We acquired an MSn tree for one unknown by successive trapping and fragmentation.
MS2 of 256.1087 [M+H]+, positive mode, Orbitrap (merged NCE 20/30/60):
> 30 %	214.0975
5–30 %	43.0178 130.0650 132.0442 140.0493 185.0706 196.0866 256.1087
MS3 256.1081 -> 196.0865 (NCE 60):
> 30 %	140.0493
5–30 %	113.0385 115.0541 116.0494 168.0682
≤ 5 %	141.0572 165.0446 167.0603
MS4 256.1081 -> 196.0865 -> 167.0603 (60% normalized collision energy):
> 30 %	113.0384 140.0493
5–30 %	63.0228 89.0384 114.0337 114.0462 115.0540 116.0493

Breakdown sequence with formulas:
C14H14N3O2+ -(C2H4O2)-> C12H10N3+ -(CH3N)-> C11H7N2+
Formula: C14H13N3O2
Smiles: CC(=O)N1CC(C#N)C2(C1)C(=O)Nc1ccccc12
